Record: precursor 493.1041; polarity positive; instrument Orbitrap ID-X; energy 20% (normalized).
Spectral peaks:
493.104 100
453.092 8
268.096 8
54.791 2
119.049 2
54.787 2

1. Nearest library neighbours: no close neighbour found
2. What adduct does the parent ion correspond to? [M+H]+
3. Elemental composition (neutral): C23H19F3N2O5S
4. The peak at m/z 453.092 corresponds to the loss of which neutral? F2H2
5. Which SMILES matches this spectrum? O=C(Nc1ccc2c(c1)OCCO2)c1ccc(CNS(=O)(=O)c2cccc(C(F)(F)F)c2)cc1
